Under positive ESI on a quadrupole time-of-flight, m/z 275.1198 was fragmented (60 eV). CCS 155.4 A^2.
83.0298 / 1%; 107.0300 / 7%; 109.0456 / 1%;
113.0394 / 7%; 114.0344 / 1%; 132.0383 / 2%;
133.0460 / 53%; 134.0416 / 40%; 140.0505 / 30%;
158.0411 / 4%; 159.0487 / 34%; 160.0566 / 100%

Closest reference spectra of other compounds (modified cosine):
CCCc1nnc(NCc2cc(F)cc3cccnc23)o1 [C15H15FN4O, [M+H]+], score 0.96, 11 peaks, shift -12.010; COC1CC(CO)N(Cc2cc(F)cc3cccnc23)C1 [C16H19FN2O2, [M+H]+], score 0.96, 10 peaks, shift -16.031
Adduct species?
[M+H]+
Formulas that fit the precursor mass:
C7H17ClF2N6O (+1.8 ppm), C15H15FN2O2 (+2.8 ppm), C12H19ClF4 (+5.0 ppm), C10H21F2O4P (-7.4 ppm), C11H21ClF2O3 (-8.0 ppm); 24 CHNOPSFCl formulas within 10 ppm
What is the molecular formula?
C15H15FN2O2
Functional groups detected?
carboxylic acid, tertiary amine, benzene ring, pyridine, pyrrolidine, aryl fluoride
Can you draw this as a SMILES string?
N1(Cc2ccc(F)c3cccnc23)CCCC1C(=O)O
